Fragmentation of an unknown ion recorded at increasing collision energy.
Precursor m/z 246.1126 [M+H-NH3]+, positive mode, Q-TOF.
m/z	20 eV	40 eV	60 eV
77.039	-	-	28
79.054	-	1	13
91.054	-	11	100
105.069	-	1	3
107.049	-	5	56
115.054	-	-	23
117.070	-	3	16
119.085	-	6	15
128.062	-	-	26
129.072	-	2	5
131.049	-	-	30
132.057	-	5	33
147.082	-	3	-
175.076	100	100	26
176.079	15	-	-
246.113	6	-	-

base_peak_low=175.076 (C11H11O2+); base_peak_high=91.054 (C7H7+)
- Which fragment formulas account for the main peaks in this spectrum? 175.076 C11H11O2+; 132.057 C9H8O+; 131.049 C9H7O+; 128.062 C10H8+; 119.085 C9H11+; 117.070 C9H9+; 115.054 C9H7+; 107.049 C7H7O+
- What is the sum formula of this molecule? C14H18N2O3
- Which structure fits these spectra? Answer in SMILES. CN(CC(N)=O)C(=O)c1cc2c(cc1O)CCCC2
